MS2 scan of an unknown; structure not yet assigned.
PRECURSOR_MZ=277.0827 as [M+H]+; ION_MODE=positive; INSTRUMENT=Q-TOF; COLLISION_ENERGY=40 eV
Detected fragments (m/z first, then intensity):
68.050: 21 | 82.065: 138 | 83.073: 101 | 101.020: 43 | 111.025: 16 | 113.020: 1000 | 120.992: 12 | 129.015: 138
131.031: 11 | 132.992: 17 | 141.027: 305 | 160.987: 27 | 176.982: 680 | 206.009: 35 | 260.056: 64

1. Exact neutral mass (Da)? 276.0744
2. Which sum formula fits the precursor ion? C11H15F2N2O2S+
3. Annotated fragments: 176.982 C6H3F2O2S+, 113.020 C6H3F2+, 82.065 C5H8N+
4. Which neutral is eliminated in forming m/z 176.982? C5H12N2
5. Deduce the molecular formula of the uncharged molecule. C11H14F2N2O2S
6. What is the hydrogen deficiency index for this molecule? 5
7. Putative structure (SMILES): NCC1CCN(S(=O)(=O)c2cc(F)ccc2F)C1
